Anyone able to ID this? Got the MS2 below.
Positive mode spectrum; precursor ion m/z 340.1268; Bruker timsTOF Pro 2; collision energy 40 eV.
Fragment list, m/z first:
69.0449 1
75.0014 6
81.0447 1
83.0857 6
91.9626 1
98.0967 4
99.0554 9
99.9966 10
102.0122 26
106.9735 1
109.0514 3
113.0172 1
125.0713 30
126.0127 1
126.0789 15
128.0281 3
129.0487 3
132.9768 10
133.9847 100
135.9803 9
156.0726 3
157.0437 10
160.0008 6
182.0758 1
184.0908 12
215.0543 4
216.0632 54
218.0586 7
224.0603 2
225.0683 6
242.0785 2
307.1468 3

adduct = [M+H]+
formula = C14H21N5OS2
smiles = CCc1nnc(C(C)Sc2nnc(NC3CCCCC3)s2)o1
